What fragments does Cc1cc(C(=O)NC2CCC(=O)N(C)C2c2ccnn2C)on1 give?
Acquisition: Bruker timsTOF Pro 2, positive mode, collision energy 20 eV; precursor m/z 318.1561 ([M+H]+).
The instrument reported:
110.024 <6> 161.071 <2> 164.118 <4> 191.129 <12> 192.114 <100> 204.077 <2> 236.104 <7> 259.119 <21> 269.103 <22> 287.114 <56> 318.157 <68>
